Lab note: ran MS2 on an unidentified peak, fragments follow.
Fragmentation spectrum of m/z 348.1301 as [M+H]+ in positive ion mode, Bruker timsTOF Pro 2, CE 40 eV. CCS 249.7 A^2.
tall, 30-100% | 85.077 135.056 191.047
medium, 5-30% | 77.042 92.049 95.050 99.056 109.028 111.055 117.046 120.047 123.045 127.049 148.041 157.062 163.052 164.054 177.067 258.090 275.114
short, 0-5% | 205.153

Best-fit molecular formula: C15H17N5O5. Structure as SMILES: O=C(Nc1cc(-c2ccoc2C)on1)N1CCN(CC(N)=O)C(=O)C1.
